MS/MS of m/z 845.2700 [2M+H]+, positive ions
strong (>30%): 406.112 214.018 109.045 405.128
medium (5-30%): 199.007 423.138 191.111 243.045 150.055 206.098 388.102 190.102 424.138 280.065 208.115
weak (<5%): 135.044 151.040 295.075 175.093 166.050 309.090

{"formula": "C20H23FN2O5S", "fragments": "423.138 C20H24FN2O5S+, 406.112 C20H21FNO5S+, 405.128 C20H22FN2O4S+, 206.098 C12H13FNO+, 150.055 C8H8NO2+", "diagnostic_ions": "135.044 = methylenedioxybenzyl or methoxybenzoyl", "smiles": "COc1ccc(S(=O)(=O)N2CCC(CO)(Cc3ccc(F)cc3)C2)cc1C(N)=O", "instrument": "Bruker timsTOF Pro 2", "collision_energy": "60 eV", "ccs": "268.3"}
